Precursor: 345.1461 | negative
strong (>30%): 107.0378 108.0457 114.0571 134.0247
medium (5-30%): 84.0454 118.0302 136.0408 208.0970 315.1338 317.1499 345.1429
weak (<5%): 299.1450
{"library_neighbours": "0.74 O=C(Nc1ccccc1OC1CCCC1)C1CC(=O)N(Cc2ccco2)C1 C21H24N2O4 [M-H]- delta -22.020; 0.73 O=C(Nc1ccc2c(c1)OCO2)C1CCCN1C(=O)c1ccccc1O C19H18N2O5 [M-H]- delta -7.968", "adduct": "[M-H]-", "neutral_mass": "346.1529", "formula": "C18H22N2O5", "precursor_ion": "C18H21N2O5-", "groups": "amide; benzene ring; piperidine", "smiles": "C1COC(C(=O)N2CCC(C(=O)Nc3ccc4c(c3)OCO4)CC2)C1", "name": "N-(1,3-dioxaindan-5-yl)-1-(oxolane-2-carbonyl)piperidine-4-carboxamide", "instrument": "Bruker timsTOF Pro 2", "collision_energy": "40 eV", "ccs": "191.0"}
